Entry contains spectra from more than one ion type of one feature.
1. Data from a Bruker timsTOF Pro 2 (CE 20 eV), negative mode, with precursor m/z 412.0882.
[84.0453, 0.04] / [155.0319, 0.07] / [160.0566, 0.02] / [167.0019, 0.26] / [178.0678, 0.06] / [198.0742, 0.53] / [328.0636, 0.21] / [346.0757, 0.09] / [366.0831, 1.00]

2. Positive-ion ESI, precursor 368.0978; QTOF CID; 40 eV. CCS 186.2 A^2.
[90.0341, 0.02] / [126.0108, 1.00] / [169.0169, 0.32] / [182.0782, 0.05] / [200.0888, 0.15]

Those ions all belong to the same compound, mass 367.0900 from 412.0882 as [M+HCOO]-; 367.0905 from 368.0978 as [M+H]+.
Formula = C17H16ClF2N3O2
Fragments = from the [M+H]+ precursor, 200.0888 C10H12F2NO+, 182.0782 C10H10F2N+
Smiles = O=C(NCc1ccc(Cl)cn1)N1CCOC(c2ccc(F)cc2F)C1
